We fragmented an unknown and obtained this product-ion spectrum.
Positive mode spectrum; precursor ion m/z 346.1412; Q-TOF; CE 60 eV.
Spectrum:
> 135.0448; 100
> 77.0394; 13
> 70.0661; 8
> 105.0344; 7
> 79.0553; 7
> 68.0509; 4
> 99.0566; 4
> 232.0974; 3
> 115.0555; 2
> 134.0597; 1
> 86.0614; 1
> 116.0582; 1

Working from [M+H]+: M = 346.1412 - 1.0073 = 345.1339 Da.
Only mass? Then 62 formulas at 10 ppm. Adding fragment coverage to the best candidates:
C14H20FN3O6 +0.9 ppm, 100%
C10H19N9O3S +2.2 ppm, 100%
C15H16FN7O2 -3.0 ppm, 100%
C17H19N3O5 +4.2 ppm, 100%
Tie-break: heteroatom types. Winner C17H19N3O5 (+4.2 ppm, RDBE 10); runner-up C14H20FN3O6 needs more element kinds.
Formulas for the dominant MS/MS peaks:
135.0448 C8H7O2+, loss of C9H13N3O3; methylenedioxybenzyl or methoxybenzoyl
105.0344 C7H5O+, loss of C10H15N3O4
99.0566 C4H7N2O+, loss of C13H13NO4
79.0553 C6H7+, loss of C11H13N3O5
77.0394 C6H5+, loss of C11H15N3O5; phenyl
70.0661 C4H8N+, loss of C13H12N2O5; pyrrolinium (proline/pyrrolidine immonium)
68.0509 C4H6N+, loss of C13H14N2O5
Matched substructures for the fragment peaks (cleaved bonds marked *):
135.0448 *Cc1ccc2c(c1)OCO2
99.0566 *Oc1cnn(C)c1
Structure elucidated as C1(O)CN(C(=O)Cc2ccc3c(c2)OCO3)CC1Oc1cnn(C)c1; its formula is C17H19N3O5.
